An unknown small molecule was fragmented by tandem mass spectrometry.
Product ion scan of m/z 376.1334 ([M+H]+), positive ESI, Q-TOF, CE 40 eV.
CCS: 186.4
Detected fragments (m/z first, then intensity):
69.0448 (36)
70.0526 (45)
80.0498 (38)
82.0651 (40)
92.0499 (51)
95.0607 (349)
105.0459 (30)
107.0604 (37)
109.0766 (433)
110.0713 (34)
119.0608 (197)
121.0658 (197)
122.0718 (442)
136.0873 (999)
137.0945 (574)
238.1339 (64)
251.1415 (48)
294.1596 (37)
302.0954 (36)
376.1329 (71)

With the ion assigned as [M+H]+, the free molecule has mass 376.1334 - 1.0073 = 375.1261.
Of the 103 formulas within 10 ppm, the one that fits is C18H21N3O4S (+2.3 ppm, RDBE 10).
Assigned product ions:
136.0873 C7H10N3+, loss of C11H12O4S
122.0718 C6H8N3+, loss of C12H14O4S
121.0658 C8H9O+, loss of C10H13N3O3S
109.0766 C6H9N2+, loss of C12H13NO4S
95.0607 C5H7N2+, loss of C13H15NO4S
The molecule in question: 4-[(3-cyclopropyl-1-methyl-1H-pyrazol-4-yl)sulfamoyl]-5,6,7,8-tetrahydronaphthalene-2-carboxylic acid (C18H21N3O4S), SMILES c12cc(C(=O)O)cc(S(=O)(=O)Nc3cn(C)nc3C3CC3)c1CCCC2.
